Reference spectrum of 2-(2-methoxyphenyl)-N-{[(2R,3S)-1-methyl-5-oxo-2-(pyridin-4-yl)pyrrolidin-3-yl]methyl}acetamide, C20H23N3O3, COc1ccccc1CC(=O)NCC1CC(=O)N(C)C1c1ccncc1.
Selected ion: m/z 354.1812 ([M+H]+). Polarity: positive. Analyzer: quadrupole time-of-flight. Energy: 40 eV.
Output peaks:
above 30% of base peak | 121.066 [C8H9O+] 91.055 [C7H7+] 189.103 [C11H13N2O+]
5-30% | 206.129 [C11H16N3O+] 177.103 [C10H13N2O+] 110.061 [C6H8NO+] 146.061 [C9H8NO+] 175.087 [C10H11N2O+]
